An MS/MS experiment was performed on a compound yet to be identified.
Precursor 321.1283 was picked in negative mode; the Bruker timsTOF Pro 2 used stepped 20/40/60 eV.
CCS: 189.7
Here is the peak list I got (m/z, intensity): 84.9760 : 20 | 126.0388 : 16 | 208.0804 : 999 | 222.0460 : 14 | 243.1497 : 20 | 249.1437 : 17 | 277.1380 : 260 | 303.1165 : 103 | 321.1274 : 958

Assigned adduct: [M-H]-. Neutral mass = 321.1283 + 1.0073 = 322.1356 Da.
Of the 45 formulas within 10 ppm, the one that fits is C16H22N2O3S (+1.4 ppm, RDBE 7).
Annotated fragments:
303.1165 C16H19N2O2S-, loss of water (H2O)
277.1380 C15H21N2OS-, loss of carbon dioxide (CO2)
208.0804 C11H14NOS-, loss of C5H7NO2
Substructures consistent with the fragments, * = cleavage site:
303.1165 *C(=O)C1CC2CCCCC2N1C(=O)c1csc(C(C)C)n1
277.1380 *C1CC2CCCCC2N1C(=O)c1csc(C(C)C)n1
The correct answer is 1-[2-(propan-2-yl)-1,3-thiazole-4-carbonyl]-octahydro-1H-indole-2-carboxylic acid, C16H22N2O3S, SMILES CC(C)c1nc(C(=O)N2C(C(=O)O)CC3CCCCC32)cs1.
